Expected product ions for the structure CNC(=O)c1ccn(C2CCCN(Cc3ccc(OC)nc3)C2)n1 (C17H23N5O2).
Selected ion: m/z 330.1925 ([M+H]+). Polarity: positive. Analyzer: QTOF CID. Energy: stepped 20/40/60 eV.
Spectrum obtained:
MZ intensity Annotation
84.081 5 C5H10N+
93.058 2 C6H7N+
94.066 11 C6H8N+
122.061 100 C7H8NO+
205.134 12 C12H17N2O+
207.124 2 C10H15N4O+
330.193 24 C17H24N5O2+
CCS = 181.1
